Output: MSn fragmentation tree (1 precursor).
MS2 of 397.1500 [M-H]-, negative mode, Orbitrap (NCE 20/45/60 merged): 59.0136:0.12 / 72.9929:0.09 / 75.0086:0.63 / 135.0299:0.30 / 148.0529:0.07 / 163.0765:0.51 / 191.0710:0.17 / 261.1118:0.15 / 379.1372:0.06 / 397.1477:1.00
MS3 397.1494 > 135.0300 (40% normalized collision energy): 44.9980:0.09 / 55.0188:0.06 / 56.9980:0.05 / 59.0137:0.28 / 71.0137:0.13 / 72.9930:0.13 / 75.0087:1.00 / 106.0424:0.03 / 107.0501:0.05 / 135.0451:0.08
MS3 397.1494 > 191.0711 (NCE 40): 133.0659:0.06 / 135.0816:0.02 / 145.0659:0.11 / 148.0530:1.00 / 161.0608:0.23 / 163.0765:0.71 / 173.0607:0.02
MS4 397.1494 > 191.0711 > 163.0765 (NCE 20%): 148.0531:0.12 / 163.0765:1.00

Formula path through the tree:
C19H25O9- -(C15H18O4)-> C4H7O5-
C19H25O9- -(C8H14O6)-> C11H11O3- -(CO)-> C10H11O2-
1. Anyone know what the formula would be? C19H26O9
2. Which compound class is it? Prenol lipids / Sesquiterpenoids
3. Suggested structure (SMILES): C=C(COC(=O)C(O)C(O)CO)C12OC1C1(C)C(=CC2=O)C(O)C(O)CC1C
